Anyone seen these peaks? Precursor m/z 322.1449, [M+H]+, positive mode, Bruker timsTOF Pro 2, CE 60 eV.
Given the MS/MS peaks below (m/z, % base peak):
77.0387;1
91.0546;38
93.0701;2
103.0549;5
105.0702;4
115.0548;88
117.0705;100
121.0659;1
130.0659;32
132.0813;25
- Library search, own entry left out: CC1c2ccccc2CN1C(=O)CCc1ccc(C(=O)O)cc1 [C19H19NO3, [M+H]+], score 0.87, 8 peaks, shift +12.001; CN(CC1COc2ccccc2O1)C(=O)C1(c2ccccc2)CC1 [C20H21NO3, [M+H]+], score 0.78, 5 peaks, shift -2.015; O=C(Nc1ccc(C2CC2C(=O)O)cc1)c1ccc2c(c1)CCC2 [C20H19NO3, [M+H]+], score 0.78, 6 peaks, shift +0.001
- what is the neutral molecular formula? C20H19NO3
- Main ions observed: 132.0813 C9H10N+; 130.0659 C9H8N+; 117.0705 C9H9+; 115.0548 C9H7+; 105.0702 C8H9+; 103.0549 C8H7+; 91.0546 C7H7+
- Groups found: carboxylic acid, amide, benzene ring
- Top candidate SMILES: O=C(O)C1CN(C(=O)C2Cc3ccccc3C2)Cc2ccccc21
